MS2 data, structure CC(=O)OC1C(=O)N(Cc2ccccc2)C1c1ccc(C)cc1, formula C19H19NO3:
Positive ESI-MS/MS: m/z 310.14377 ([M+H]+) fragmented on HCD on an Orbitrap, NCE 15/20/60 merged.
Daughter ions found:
- s > 30 %: 91.05388 [C7H7+] 210.12764 [C15H16N+]
- m 5–30 %: 43.01776 [C2H3O+] 177.09094 [C11H13O2+] 268.13315 [C17H18NO2+] 135.08025 [C9H11O+]
- w ≤ 5 %: 105.06958 [C8H9+] 207.11681 [C16H15+]
